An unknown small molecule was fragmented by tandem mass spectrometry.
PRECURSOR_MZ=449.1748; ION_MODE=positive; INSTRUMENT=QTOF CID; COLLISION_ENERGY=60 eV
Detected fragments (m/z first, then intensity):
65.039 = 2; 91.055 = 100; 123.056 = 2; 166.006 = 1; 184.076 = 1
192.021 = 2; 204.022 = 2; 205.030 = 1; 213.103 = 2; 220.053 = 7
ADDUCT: [M+H]+
PRECURSOR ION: C25H26ClN4O2+
FRAGMENTS: 220.053 C12H11ClNO+; 91.055 C7H7+
FORMULA: C25H25ClN4O2
RDBE: 15
GROUPS: amide; benzene ring; piperidine; pyrazole; aryl chloride
SMILES: Cc1nn(Cc2ccccc2)c(C)c1C(=O)N1CCC(c2nc3cc(Cl)ccc3o2)CC1
